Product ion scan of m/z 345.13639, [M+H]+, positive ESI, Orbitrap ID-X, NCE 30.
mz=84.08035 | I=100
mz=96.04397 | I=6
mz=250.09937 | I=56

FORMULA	C19H21ClN2O2
PRECURSOR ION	C19H22ClN2O2+
FRAGMENTS	250.09937 C14H17ClNO+; 96.04397 C5H6NO+; 84.08035 C5H10N+
DIAGNOSTIC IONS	84.08035 = tetrahydropyridinium (piperidine type)
RDBE	10
GROUPS	amide; benzene ring; pyridine; piperidine; aryl chloride
SMILES	O=C(CCc1cccc(Cl)c1)N1CCCC(Oc2ccncc2)C1
